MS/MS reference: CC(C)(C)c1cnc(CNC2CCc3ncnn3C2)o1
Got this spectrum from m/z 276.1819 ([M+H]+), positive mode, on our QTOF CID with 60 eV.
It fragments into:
67.0421 (4, C4H5N+), 68.0504 (48, C4H6N+), 77.0393 (44), 78.0342 (18, C5H4N+), 79.0550 (64), 80.0501 (100, C5H6N+), 81.0577 (89, C5H7N+), 81.0699 (12), 82.0660 (4, C5H8N+), 94.0657 (77, C6H8N+), 95.0597 (6, C5H7N2+), 95.0732 (4, C6H9N+), 96.0557 (14, C4H6N3+), 96.0813 (66, C6H10N+), 98.0974 (15, C6H12N+), 108.0819 (11, C7H10N+), 120.0552 (22, C6H6N3+), 122.0723 (81, C6H8N3+), 126.0904 (12, C7H12NO+)
Collision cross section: 173.7
